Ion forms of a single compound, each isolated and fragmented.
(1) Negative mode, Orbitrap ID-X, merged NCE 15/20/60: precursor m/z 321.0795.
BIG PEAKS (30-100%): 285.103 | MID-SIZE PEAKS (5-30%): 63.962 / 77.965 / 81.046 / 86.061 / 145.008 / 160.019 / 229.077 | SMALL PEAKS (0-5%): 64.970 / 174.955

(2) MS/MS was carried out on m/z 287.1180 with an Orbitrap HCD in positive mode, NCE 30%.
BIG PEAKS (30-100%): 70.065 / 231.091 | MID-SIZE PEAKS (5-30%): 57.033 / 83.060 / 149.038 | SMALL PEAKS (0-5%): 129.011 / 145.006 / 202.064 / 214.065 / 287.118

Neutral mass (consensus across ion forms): 286.1101 from 321.0795 as [M+Cl]-, 286.1107 from 287.1180 as [M+H]+
Elemental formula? C11H18N4O3S. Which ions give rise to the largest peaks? from the [M+Cl]- precursor, 285.103 C11H17N4O3S-, 229.077 C8H13N4O2S-, 160.019 C4H6N3O2S-, 81.046 C4H5N2-, 63.962 O2S-. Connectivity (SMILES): CCC(=O)N1CCC(NS(=O)(=O)c2ccnn2C)C1.
